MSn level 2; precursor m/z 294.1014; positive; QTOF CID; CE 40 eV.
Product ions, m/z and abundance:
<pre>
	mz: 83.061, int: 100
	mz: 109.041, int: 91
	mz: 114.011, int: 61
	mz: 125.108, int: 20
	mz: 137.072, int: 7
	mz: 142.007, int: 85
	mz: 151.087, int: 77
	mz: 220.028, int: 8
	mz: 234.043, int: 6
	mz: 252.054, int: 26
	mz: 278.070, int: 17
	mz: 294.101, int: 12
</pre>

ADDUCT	[M+H]+
NEUTRAL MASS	293.0931
FRAGMENTS	252.054 C11H11ClN3O2+, 151.087 C8H11N2O+, 142.007 C6H5ClNO+, 114.011 C5H5ClN+, 83.061 C4H7N2+
NEUTRAL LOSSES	C3H6 (propene) to 252.054
FORMULA	C14H16ClN3O2
SMILES	CC(C)c1cc(C(=O)Nc2ccc(Cl)cc2O)n(C)n1
